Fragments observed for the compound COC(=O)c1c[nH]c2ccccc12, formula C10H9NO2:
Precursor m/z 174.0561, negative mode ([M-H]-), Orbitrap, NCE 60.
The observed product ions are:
strong (>30%): 65.9981
medium (5-30%): 114.0345 115.0423 142.0295 144.0451
